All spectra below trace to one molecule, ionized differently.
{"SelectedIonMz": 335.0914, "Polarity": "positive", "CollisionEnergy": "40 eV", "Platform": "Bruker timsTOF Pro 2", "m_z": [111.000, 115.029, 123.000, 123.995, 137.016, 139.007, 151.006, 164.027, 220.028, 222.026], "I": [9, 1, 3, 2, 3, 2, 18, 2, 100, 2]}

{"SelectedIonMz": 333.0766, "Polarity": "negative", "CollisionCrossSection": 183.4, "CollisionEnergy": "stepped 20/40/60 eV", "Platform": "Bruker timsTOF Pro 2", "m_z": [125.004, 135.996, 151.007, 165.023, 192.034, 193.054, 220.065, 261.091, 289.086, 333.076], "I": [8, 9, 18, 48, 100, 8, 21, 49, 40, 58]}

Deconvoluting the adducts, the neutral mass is 334.0841 from 335.0914 as [M+H]+, 334.0839 from 333.0766 as [M-H]-.
FORMULA	C15H15ClN4O3
FRAGMENTS	from the [M-H]- precursor, 289.086 C14H14ClN4O-; 261.091 C13H14ClN4-; 192.034 C9H7ClN3-
SMILES	c1ccc(-n2nc(C)c(C(=O)N(CC(=O)O)C3CC3)n2)cc1Cl
